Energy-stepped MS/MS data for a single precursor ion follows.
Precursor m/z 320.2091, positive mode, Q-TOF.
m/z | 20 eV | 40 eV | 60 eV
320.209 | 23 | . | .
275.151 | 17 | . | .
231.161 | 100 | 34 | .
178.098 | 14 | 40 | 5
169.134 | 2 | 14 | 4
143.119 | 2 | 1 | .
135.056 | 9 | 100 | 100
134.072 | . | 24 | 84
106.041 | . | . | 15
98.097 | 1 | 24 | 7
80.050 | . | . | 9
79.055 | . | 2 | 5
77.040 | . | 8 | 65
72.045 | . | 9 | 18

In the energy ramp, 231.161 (C13H19N4+) starts as the base peak and 135.056 (C7H7N2O+) ends as it.
ADDUCT	[M+H]+
FRAGMENTS	275.151 C14H19N4O2+, 231.161 C13H19N4+, 178.098 C9H12N3O+, 169.134 C9H17N2O+, 135.056 C7H7N2O+, 134.072 C7H8N3+, 106.041 C5H4N3+, 98.097 C6H12N+
FORMULA	C16H25N5O2
SMILES	CN(C)C(=O)N1CCN(C(=O)c2cc(C3CC3)[nH]n2)C(C)(C)C1
NAME	4-(5-cyclopropyl-1H-pyrazole-3-carbonyl)-N,N,3,3-tetramethylpiperazine-1-carboxamide
